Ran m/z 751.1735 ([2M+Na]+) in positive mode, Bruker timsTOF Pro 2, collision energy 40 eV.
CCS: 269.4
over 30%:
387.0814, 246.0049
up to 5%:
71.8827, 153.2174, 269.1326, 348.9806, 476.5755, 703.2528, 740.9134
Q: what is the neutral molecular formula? C16H17ClN4O4. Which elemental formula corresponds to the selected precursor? C32H34Cl2N8NaO8+.
